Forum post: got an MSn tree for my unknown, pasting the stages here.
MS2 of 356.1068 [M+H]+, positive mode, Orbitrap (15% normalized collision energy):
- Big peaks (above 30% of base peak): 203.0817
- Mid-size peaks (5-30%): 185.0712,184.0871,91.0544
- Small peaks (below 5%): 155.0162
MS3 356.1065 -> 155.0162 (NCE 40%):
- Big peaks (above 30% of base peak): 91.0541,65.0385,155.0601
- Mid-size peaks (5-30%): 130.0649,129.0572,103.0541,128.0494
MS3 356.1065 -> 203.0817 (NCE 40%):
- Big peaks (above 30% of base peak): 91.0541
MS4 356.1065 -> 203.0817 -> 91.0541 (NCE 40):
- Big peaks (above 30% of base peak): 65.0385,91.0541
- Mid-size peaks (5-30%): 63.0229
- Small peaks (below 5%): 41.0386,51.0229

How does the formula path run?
C18H18N3O3S+ -(C11H11N3O)-> C7H7O2S+
Formula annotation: C18H17N3O3S
Q: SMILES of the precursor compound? Cc1ccc(S(=O)(=O)NC(=O)c2ccn(Cc3ccccc3)n2)cc1
